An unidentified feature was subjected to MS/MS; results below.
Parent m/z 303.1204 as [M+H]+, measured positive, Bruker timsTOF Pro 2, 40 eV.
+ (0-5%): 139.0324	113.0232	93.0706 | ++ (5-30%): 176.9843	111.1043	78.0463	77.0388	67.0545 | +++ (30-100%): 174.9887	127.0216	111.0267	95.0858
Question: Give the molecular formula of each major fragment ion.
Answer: 174.9887 C6H7O2S2+; 139.0324 C6H7N2S+; 111.1043 C7H13N+; 111.0267 C6H7S+; 95.0858 C7H11+; 93.0706 C7H9+; 78.0463 C6H6+; 67.0545 C5H7+
Question: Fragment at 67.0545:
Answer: C5H7+
Question: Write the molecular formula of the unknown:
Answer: C13H22N2O2S2
Question: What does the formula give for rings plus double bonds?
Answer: 4
Question: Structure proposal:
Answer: Cc1cc(S(=O)(=O)NCC2(N)CCCCC2)c(C)s1
Question: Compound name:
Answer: N-[(1-aminocyclohexyl)methyl]-2,5-dimethylthiophene-3-sulfonamide
